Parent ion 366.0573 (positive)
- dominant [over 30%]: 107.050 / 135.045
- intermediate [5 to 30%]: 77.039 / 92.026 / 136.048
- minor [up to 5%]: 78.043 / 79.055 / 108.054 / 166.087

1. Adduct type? [M+H]+
2. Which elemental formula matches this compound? C17H16ClNO4S
3. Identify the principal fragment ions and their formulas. 135.045 C8H7O2+, 107.050 C7H7O+, 77.039 C6H5+
4. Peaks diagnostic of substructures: 135.045 = methylenedioxybenzyl or methoxybenzoyl, 77.039 = phenyl
5. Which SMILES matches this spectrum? COc1cccc(C(=O)N(C)C2CS(=O)(=O)c3ccc(Cl)cc32)c1
6. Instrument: Bruker timsTOF Pro 2
7. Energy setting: 40 eV
8. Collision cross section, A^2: 183.0
